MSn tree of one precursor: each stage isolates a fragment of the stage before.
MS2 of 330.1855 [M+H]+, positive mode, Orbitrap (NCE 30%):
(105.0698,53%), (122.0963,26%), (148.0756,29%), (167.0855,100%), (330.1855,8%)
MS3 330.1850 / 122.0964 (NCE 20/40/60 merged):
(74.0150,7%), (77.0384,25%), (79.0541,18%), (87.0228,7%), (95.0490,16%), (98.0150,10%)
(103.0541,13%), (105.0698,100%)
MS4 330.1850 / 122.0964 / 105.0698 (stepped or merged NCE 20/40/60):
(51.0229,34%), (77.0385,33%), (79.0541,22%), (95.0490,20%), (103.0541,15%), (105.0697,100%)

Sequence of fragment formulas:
C23H24NO+, minus C15H12O gives C8H12N+, minus H3N gives C8H9+
Question: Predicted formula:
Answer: C23H23NO
Question: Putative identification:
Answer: 3,3-diphenyl-N-(2-phenylethyl)propanamide
Question: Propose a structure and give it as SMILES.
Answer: O=C(CC(c1ccccc1)c1ccccc1)NCCc1ccccc1
